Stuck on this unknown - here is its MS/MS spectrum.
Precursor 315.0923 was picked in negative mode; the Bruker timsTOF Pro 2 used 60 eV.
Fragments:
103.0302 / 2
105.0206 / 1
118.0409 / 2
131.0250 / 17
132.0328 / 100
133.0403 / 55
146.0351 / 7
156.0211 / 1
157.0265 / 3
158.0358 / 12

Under [M-H]-, neutral M equals 315.0923 + 1.0073 = 316.0996 Da.
formula_candidates=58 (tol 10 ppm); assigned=C15H16N4O2S; error=+0.6 ppm; rdbe=10
Annotated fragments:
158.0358 C8H4N3O-, loss of C7H11NOS
146.0351 C7H4N3O-, loss of C8H11NOS
133.0403 C7H5N2O-, loss of C8H10N2OS
132.0328 C7H4N2O-, loss of C8H11N2OS
131.0250 C7H3N2O-, loss of C8H12N2OS
All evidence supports C15H16N4O2S with the connectivity CCOc1nc2cc(C(=O)NCc3cnc(C)s3)ccc2[nH]1.
